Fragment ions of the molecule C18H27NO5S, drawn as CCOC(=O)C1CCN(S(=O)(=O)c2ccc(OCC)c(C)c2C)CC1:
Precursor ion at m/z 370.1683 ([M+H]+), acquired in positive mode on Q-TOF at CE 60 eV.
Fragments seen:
77.039 621
79.054 482
91.055 777
93.070 253
103.055 336
105.070 999
120.057 252
134.073 270
CCS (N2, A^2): 185.9
